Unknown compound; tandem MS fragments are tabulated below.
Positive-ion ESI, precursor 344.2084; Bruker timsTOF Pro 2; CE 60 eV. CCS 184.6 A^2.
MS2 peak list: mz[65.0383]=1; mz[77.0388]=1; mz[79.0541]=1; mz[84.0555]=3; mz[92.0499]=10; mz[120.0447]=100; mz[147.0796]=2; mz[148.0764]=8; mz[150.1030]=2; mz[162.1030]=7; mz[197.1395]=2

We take [M+H]+, so the intact neutral weighs 344.2084 - 1.0073 = 343.2011 Da.
formula_candidates=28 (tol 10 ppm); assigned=C18H25N5O2; error=+0.9 ppm; rdbe=9
MS2 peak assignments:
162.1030 C9H12N3+, loss of C9H14N2O2
148.0764 C9H10NO+, loss of C9H16N4O
120.0447 C7H6NO+, loss of C11H20N4O
92.0499 C6H6N+, loss of C12H20N4O2
84.0555 C3H6N3+, loss of C15H20N2O2
Correct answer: Cn1cnnc1C1CC(O)C(CNC(=O)c2cc[nH]c2C2CCC2)C1 with formula C18H25N5O2
